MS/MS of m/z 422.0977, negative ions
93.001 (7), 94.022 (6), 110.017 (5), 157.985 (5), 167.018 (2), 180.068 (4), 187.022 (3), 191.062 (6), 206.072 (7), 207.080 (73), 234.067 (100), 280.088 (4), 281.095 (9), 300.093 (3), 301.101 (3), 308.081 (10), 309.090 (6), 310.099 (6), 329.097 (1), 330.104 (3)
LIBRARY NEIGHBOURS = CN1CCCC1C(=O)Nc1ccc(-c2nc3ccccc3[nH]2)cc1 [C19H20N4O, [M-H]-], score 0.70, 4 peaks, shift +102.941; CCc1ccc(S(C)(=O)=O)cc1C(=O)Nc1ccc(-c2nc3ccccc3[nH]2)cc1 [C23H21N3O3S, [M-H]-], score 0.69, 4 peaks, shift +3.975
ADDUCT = [M-H]-
FORMULA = C22H18FN3O3S
PRECURSOR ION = C22H17FN3O3S-
SMILES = CCS(=O)(=O)c1ccc(F)c(C(=O)Nc2ccc(-c3nc4ccccc4[nH]3)cc2)c1
INSTRUMENT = Bruker timsTOF Pro 2
COLLISION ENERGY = 60 eV
CCS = 200.9
